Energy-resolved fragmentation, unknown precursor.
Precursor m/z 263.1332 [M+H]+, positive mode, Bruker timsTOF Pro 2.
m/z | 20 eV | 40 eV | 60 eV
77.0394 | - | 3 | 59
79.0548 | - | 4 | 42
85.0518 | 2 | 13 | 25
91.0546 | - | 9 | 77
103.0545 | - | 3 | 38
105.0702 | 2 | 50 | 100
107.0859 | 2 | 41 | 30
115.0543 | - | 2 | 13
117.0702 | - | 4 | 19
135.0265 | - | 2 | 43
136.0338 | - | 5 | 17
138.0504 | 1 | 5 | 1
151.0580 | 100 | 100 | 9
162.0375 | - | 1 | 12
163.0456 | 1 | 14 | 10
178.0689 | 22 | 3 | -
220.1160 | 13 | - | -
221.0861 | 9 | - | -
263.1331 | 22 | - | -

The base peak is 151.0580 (C9H11S+) when the collision energy is low and 105.0702 (C8H9+) when it is high.
fragments	151.0580 C9H11S+; 136.0338 C8H8S+; 135.0265 C8H7S+; 107.0859 C8H11+; 105.0702 C8H9+; 103.0545 C8H7+; 91.0546 C7H7+; 85.0518 C2H5N4+
formula	C13H18N4S
smiles	CCCn1nnnc1CSc1cc(C)ccc1C
name	5-{[(2,5-dimethylphenyl)sulfanyl]methyl}-1-propyl-1H-1,2,3,4-tetrazole
